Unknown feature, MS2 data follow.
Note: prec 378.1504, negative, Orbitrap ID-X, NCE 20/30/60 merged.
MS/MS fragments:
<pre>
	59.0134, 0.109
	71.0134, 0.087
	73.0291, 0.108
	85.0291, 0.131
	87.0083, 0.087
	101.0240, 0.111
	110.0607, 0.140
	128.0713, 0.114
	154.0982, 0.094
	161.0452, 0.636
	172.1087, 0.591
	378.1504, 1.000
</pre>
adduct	[M-H]-
neutral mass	379.1591
fragments	172.1087 C7H14N3O2-; 161.0452 C6H9O5-; 128.0713 C6H10NO2-; 110.0607 C6H8NO-; 85.0291 C4H5O2-
formula	C14H25N3O9
rdbe	4
class	Organooxygen compounds / Carbohydrates and carbohydrate conjugates
smiles	CC1OC(OC2C(O)C(O)C(O)C(O)C2O)C(N)CC1N=C(N)C(=O)O
name	Kasuminl
reported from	Streptomyces kasugaensis, Streptomyces celluloflavus
